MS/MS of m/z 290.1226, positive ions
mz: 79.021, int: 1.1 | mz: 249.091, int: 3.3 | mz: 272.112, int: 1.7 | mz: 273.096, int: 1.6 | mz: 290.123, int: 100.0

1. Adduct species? [M+H]+
2. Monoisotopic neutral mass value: 289.1150
3. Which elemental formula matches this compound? C11H14F3N5O
4. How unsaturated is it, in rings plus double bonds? 6
5. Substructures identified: alcohol; pyrazole; pyrimidine; trifluoromethyl
6. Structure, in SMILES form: Cc1nc(NC(CO)CC(F)(F)F)c2cnn(C)c2n1
7. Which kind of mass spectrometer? Orbitrap ID-X
8. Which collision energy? NCE 20%
